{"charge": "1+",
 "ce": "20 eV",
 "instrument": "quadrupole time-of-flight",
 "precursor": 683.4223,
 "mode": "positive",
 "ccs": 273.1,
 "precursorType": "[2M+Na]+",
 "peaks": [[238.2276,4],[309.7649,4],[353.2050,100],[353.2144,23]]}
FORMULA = C17H26N6O
